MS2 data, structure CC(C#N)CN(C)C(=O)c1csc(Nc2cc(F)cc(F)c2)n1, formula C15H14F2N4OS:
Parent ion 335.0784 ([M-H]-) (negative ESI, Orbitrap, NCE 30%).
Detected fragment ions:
268.036 (999, C11H8F2N3OS-), 169.988 (185), 211.014 (171, C9H5F2N2S-), 177.026 (141), 335.078 (115, C15H13F2N4OS-), 153.027 (107), 159.987 (22)
